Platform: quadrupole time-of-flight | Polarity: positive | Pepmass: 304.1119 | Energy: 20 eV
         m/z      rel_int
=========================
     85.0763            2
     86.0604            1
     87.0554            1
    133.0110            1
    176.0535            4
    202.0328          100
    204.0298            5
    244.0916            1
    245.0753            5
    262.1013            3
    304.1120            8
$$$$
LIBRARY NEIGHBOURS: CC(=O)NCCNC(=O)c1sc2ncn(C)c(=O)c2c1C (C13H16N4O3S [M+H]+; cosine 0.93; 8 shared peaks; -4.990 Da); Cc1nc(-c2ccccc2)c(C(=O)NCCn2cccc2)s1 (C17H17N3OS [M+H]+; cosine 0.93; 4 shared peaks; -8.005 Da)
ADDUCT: [M+H]+
CANDIDATE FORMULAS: C11H20ClF2NO4 (-0.9 ppm), C15H17N3O2S (+1.6 ppm), C12H18FN3O3S (-2.2 ppm), C10H18ClN7S (+4.4 ppm), C12H21N3O2S2 (-9.6 ppm); 45 CHNOPSFCl formulas within 10 ppm
FORMULA: C15H17N3O2S
SMILES: CC(=O)NCCNC(=O)c1sc(C)nc1-c1ccccc1
